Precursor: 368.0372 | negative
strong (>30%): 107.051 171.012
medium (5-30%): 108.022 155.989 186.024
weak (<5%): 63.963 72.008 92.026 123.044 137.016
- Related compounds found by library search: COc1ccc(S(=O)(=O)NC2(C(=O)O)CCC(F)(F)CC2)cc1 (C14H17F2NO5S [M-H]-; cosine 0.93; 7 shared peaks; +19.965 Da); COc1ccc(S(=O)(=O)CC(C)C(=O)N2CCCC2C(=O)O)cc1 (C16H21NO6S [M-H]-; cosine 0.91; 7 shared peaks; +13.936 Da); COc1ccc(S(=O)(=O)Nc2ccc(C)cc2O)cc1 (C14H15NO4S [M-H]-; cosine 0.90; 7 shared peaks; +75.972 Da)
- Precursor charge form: [M-H]-
- Enter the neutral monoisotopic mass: 369.0438
- Elemental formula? C16H16ClNO5S
- Major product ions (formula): 186.024 C7H8NO3S-; 171.012 C7H7O3S-; 107.051 C7H7O-; 63.963 O2S-
- Assigned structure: c1(S(=O)(=O)NC(Cc2ccc(Cl)cc2)C(=O)O)ccc(OC)cc1
- Instrument: Bruker timsTOF Pro 2
- Collision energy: 40 eV
- Collision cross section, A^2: 185.6
